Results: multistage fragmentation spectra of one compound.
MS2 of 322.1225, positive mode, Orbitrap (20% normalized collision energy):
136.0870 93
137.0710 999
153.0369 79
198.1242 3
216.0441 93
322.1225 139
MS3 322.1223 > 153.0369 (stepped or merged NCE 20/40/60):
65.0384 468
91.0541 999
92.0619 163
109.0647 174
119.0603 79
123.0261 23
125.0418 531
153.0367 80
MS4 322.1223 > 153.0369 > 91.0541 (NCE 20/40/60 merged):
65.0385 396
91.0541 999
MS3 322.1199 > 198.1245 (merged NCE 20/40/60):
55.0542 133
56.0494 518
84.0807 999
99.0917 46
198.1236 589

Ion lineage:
C15H20N3O3S+ -(C7H11N3O2)-> C8H9OS+ -(CH2OS)-> C7H7+
1. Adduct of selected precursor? [M+H]+
2. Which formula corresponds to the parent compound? C15H19N3O3S
3. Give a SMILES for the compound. Cc1ccc(S(=O)(=O)NCCCn2ncccc2=O)c(C)c1
